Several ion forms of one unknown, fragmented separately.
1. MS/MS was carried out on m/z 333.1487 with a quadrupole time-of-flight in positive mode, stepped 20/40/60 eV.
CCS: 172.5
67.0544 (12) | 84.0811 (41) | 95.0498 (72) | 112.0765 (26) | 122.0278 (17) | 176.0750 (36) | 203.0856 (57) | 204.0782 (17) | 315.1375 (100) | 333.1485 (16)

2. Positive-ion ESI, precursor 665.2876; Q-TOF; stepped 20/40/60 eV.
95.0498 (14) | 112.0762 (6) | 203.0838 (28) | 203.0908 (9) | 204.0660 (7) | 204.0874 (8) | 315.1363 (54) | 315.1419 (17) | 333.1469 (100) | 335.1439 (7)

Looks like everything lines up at 332.1414 from 333.1487 as [M+H]+; 332.1402 from 665.2876 as [2M+H]+ neutral.
1. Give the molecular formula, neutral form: C14H24N2O5S
2. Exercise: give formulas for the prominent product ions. from the [2M+H]+ precursor, 333.1469 C14H25N2O5S+; 315.1363 C14H23N2O4S+; 203.0838 C8H15N2O2S+; 112.0762 C6H10NO+; 95.0498 C6H7O+
3. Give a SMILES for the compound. CCS(=O)(=O)N1CCC(C(=O)NC2CCCC2C(=O)O)CC1
